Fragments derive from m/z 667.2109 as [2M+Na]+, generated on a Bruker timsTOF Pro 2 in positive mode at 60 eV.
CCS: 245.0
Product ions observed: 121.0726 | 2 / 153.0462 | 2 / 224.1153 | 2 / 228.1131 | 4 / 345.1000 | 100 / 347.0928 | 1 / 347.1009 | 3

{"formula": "C14H18N4O3S", "fragments": "228.1131 C13H14N3O+", "groups": "sulfonamide, benzene ring, piperidine", "smiles": "CS(=O)(=O)NC1CCCN(c2noc(-c3ccccc3)n2)C1"}
